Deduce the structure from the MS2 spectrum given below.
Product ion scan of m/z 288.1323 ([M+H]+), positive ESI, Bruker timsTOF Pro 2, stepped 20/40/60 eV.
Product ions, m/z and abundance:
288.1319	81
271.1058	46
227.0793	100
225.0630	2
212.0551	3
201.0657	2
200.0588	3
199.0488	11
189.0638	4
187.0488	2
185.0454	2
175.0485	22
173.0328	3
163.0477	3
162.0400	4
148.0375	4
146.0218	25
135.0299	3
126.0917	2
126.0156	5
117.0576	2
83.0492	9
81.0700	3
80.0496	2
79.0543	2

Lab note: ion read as [M+H]+, so M = 288.1323 - 1.0073 = 287.1250 Da.
Mass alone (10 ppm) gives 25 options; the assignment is C13H16F3N3O, error +1.7 ppm, RDBE 6.
Assign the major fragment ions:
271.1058 C13H14F3N2O+, loss of ammonia (H3N)
227.0793 C11H10F3N2+, loss of C2H7NO
199.0488 C9H6F3N2+, loss of C4H11NO
175.0485 C7H6F3N2+, loss of C6H11NO
162.0400 C6H5F3N2+, loss of C7H12NO
146.0218 C6H3F3N+, loss of C7H14N2O
83.0492 C5H7O+, loss of C8H10F3N3
Explained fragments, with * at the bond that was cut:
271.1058 *C(=O)CC1CCN(c2cc(C(F)(F)F)ccn2)CC1
227.0793 *C1CCN(c2cc(C(F)(F)F)ccn2)CC1
162.0400 *N(*)c1cc(C(F)(F)F)ccn1
146.0218 *c1cc(C(F)(F)F)ccn1
Taken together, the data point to n1ccc(C(F)(F)F)cc1N1CCC(CC(N)=O)CC1 (C13H16F3N3O).
